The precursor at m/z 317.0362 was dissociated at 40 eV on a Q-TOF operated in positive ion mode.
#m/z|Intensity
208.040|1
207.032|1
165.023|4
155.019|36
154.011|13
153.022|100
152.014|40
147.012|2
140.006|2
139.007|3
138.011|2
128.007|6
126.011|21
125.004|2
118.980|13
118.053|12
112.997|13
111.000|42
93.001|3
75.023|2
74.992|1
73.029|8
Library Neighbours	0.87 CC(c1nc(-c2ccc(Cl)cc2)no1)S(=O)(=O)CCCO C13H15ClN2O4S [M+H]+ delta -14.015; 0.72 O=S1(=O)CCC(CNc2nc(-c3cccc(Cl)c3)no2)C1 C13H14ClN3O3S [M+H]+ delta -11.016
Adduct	[M+H]+
Neutral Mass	316.0285
Candidate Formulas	C6H12ClF3N2O7 (+1.3 ppm), C12H13ClN2O4S (+1.5 ppm), C12H7F3N2O5 (-5.6 ppm), C9H13FO9S (+7.9 ppm), C9H8F4N2O6 (-9.3 ppm); 90 CHNOPSFCl formulas within 10 ppm
Formula	C12H13ClN2O4S
Fragments	152.014 C10H2NO+; 118.980 C3H3O3S+; 118.053 C7H6N2+; 111.000 C6H4Cl+
Smiles	CC(c1nc(-c2ccc(Cl)cc2)no1)S(=O)(=O)CCO
Name	2-{1-[3-(4-chlorophenyl)-1,2,4-oxadiazol-5-yl]ethanesulfonyl}ethan-1-ol
